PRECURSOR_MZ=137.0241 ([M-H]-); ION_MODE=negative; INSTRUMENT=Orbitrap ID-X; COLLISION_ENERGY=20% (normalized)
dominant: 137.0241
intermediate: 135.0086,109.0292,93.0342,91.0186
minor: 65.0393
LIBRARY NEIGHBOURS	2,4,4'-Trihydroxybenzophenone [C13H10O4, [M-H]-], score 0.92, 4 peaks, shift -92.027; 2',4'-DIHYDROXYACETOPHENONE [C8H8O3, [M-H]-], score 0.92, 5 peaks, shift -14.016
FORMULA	C7H6O3
FRAGMENTS	109.0292 C6H5O2-, 93.0342 C6H5O-, 91.0186 C6H3O-
NEUTRAL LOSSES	CO (carbon monoxide) to 109.0292
CLASS	Organooxygen compounds / Carbonyl compounds
NP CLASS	Shikimates and Phenylpropanoids; Phenolic acids (C6-C1); Simple phenolic acids
NAME	2,4-DIHYDROXYBENZALDEHYDE
SMILES	O=Cc1ccc(O)cc1O
MAIN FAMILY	Moraceae
